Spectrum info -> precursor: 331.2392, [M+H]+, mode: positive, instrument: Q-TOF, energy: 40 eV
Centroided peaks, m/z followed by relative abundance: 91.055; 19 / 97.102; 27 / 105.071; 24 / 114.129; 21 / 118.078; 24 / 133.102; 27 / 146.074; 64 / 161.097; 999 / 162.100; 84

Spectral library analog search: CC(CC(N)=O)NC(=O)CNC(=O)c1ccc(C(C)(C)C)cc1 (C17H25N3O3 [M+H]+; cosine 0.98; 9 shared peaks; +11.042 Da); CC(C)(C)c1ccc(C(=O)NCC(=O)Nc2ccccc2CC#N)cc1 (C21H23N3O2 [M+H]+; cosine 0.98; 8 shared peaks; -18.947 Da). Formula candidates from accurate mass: C20H30N2O2 (+3.6 ppm), C10H28F2N8O2 (+4.8 ppm), C13H27FN8O (+8.3 ppm), C25H30 (-8.6 ppm); 13 CHNOPSFCl formulas within 10 ppm. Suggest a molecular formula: C20H30N2O2. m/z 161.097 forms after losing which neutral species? C9H18N2O. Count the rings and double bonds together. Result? 7. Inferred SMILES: CC1CCC(NC(=O)CNC(=O)c2ccc(C(C)(C)C)cc2)CC1. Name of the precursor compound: 2-[(4-tert-butylphenyl)formamido]-N-(4-methylcyclohexyl)acetamide.
